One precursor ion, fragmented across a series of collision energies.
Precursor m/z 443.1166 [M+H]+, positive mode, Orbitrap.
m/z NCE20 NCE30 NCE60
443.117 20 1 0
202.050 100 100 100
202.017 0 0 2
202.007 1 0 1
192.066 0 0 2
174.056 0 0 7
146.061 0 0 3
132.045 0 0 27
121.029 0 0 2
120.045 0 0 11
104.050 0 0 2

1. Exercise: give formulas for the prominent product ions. 202.050 C11H8NO3+, 132.045 C8H6NO+, 120.045 C7H6NO+
2. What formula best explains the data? C24H18N4O3S
3. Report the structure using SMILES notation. c1(C(=O)N(Cc2ccccn2)c2nc3ccccc3s2)ccc(N2C(=O)CCC2=O)cc1
